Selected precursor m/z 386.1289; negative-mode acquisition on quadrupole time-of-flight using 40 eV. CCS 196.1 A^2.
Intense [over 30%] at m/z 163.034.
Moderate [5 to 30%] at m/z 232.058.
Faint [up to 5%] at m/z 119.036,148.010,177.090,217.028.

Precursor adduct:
[M+HCOO]-
Molecular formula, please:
C17H19N5OS
Which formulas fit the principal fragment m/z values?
163.034 C8H7N2S-
Annotation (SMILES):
Cn1cc(C(=O)NC2CC(Cn3cccn3)C2)c(-c2cccs2)n1
